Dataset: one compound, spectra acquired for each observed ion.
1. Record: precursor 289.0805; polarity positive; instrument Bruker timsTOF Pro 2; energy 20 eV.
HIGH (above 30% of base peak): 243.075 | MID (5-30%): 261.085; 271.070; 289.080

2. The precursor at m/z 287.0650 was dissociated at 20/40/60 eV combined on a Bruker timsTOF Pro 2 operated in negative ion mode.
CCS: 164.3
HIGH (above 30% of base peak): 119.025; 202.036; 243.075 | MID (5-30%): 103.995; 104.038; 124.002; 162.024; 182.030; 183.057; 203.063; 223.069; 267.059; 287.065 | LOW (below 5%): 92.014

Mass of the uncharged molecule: 288.0732 from 289.0805 as [M+H]+; 288.0723 from 287.0650 as [M-H]-.
Question: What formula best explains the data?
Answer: C12H11F3N2O3
Question: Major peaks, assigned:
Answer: from the [M+H]+ precursor, 271.070 C12H10F3N2O2+, 261.085 C11H12F3N2O2+, 243.075 C11H10F3N2O+
Question: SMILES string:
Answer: C=CCN(CC(F)(F)F)C(=O)c1ccnc(C(=O)O)c1
Question: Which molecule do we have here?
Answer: 4-[(prop-2-en-1-yl)(2,2,2-trifluoroethyl)carbamoyl]pyridine-2-carboxylic acid
